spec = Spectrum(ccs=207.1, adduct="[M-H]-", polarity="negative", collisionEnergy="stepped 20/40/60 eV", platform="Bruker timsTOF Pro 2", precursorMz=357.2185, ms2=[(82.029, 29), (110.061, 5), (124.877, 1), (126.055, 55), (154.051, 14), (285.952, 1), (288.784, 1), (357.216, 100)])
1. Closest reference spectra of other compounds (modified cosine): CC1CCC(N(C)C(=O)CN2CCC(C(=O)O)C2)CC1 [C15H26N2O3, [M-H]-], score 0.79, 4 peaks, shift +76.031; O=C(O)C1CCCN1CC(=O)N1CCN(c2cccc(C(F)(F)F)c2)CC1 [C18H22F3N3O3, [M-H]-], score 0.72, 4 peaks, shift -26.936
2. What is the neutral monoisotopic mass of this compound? 358.2256
3. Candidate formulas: C12H32FN6O3P (+0.1 ppm), C21H30N2O3 (+0.4 ppm), C13H32ClFN6O2 (-0.4 ppm), C15H32F2N2O5 (-6.0 ppm); 28 CHNOPSFCl formulas within 10 ppm
4. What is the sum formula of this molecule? C21H30N2O3
5. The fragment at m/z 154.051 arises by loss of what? C14H21N
6. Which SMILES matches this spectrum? Cc1ccc(CCC2CCN(C(=O)CN3CCCC3C(=O)O)CC2)cc1
